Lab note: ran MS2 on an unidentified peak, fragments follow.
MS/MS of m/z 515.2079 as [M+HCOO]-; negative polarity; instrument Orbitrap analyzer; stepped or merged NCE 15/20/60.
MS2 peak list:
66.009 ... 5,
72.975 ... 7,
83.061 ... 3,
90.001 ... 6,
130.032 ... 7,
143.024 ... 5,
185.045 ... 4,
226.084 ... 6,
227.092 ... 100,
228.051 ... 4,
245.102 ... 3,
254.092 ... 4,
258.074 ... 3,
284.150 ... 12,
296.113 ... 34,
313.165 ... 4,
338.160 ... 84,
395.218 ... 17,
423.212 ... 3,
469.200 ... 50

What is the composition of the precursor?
C24H31N6O5S-
Top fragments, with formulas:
469.200 C23H29N6O3S-
Fragment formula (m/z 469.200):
C23H29N6O3S-
Based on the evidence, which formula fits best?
C23H30N6O3S
Calculate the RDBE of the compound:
12
Functional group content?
amide, thioether, benzene ring, pyrimidine
Structural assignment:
CCCn1c(=O)c2ccc(C(=O)NC3CCCC3)cc2n2c(SCC(=O)NC(C)C)nnc12
